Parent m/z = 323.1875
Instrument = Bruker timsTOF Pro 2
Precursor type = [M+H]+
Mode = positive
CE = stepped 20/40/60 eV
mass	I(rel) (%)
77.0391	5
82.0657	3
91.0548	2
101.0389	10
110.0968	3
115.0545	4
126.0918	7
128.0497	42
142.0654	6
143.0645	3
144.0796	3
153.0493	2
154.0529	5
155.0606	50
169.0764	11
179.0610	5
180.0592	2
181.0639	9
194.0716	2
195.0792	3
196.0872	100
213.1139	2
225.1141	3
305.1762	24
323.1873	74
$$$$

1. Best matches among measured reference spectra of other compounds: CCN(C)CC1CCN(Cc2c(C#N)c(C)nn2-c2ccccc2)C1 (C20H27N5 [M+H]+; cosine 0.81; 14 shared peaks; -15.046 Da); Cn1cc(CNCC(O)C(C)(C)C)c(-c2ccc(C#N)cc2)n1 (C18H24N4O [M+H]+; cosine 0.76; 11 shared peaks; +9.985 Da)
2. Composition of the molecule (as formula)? C19H22N4O
3. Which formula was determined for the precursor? C19H23N4O+
4. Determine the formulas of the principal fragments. 305.1762 C19H21N4+, 196.0872 C12H10N3+, 169.0764 C11H9N2+, 155.0606 C10H7N2+, 154.0529 C10H6N2+, 142.0654 C10H8N+, 126.0918 C7H12NO+, 77.0391 C6H5+
5. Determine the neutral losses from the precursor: H2O (water) to 305.1762
6. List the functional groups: alcohol, tertiary amine, nitrile, benzene ring, pyrrolidine, pyrazole
7. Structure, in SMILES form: c1ccccc1-n1nc(C)c(C#N)c1CN1CCC2CCC(O)C21
